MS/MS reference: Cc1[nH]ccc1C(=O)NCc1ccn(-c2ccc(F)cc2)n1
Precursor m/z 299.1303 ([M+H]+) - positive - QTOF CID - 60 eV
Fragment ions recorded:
• 108.0449   100 = C6H6NO+
• 80.0501   15
• 67.0182   3
• 148.0564   3
• 135.0482   3
• 95.0298   2 = C6H4F+
